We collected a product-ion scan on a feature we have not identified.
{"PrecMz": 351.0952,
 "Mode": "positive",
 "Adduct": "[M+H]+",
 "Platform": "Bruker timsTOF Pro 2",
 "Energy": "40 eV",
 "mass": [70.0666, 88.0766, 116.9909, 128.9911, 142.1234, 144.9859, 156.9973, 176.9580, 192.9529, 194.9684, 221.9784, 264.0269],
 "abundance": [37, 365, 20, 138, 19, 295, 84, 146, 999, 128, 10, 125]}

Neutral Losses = C4H9NO (morpholine) to 264.0269
Formula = C14H20ClFN2O3S
Smiles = CC(C)(CNS(=O)(=O)c1ccc(Cl)cc1F)N1CCOCC1
Name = 4-chloro-2-fluoro-N-[2-methyl-2-(morpholin-4-yl)propyl]benzene-1-sulfonamide
